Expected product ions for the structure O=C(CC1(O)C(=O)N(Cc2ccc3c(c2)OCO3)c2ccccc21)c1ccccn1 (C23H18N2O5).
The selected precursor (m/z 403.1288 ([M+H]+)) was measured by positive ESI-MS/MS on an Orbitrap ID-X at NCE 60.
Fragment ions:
Abundant, over 30%: [135.044 [C8H7O2+]]
Less abundant, 5 to 30%: [96.044 122.060 [C7H8NO+]]
Low abundance, up to 5%: [79.054 [C6H7+]]
